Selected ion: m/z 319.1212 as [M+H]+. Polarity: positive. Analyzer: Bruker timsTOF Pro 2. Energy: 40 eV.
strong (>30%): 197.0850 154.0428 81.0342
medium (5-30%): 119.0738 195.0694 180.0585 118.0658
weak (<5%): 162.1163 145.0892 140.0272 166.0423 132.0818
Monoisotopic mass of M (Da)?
318.1135
Determine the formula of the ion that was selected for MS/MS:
C17H20ClN2O2+
For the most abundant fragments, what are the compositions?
197.0850 C10H14ClN2+, 195.0694 C10H12ClN2+, 180.0585 C10H11ClN+, 154.0428 C8H9ClN+, 119.0738 C8H9N+, 118.0658 C8H8N+, 81.0342 C5H5O+
What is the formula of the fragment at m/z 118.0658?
C8H8N+
Interpret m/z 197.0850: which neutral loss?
C7H6O2
Predicted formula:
C17H19ClN2O2
Degrees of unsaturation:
9
Which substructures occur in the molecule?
amide; aniline nitrogen; benzene ring; piperazine; furan; aryl chloride
Tentative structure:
O=C(CCc1ccco1)N1CCN(c2ccc(Cl)cc2)CC1
